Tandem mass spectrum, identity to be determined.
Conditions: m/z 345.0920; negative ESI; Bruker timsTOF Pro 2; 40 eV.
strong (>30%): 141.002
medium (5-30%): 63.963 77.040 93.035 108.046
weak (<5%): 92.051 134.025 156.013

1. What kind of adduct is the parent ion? [M-H]-
2. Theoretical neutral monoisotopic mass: 346.0987
3. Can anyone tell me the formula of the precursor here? C17H17N2O4S-
4. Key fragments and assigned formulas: 156.013 C6H6NO2S-; 141.002 C6H5O2S-; 108.046 C6H6NO-; 93.035 C6H5O-; 77.040 C6H5-; 63.963 O2S-
5. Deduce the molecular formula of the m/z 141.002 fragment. C6H5O2S-
6. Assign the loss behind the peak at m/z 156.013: C11H11NO2
7. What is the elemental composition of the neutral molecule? C17H18N2O4S
8. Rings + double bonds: 10
9. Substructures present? amide, phenol, sulfonamide, benzene ring, pyrrolidine
10. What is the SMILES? O=C(Nc1ccccc1O)C1CCCN1S(=O)(=O)c1ccccc1
11. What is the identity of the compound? (2S)-1-(benzenesulfonyl)-N-(2-hydroxyphenyl)pyrrolidine-2-carboxamide
